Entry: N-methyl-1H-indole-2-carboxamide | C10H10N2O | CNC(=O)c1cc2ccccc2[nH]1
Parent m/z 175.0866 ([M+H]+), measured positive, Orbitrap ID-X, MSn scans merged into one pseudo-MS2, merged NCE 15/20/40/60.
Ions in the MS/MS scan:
       MZ Rel. Int.     label
=============================
  58.0285      0.19   C2H4NO+
  65.0385      0.24
  89.0385      0.22
  90.0463      0.06
  91.0541      0.71
 116.0493      0.06    C8H6N+
 117.0571      0.14    C8H7N+
 118.0649      1.00    C8H8N+
 144.0441      0.16   C9H6NO+
 175.0863      0.08 C10H11N2O+
